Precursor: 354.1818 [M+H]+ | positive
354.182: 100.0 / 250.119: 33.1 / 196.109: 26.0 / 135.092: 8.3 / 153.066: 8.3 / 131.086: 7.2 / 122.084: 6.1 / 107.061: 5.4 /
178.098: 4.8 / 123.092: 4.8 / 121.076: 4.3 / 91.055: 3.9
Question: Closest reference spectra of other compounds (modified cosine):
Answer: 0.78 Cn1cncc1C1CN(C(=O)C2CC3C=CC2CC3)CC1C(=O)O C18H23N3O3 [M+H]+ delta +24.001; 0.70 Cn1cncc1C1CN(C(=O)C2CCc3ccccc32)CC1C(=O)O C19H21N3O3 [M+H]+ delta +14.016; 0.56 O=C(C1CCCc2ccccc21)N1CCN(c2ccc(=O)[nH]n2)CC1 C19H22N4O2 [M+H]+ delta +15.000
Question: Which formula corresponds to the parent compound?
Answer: C20H23N3O3
Question: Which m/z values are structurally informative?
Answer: 91.055 = benzyl/tropylium
Question: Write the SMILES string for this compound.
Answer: Cn1cncc1C1CN(C(=O)C2CC(c3ccccc3)C2)CC1C(=O)O
Question: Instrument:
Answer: Bruker timsTOF Pro 2
Question: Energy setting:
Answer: 20/40/60 eV combined
Question: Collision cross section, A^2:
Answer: 178.8
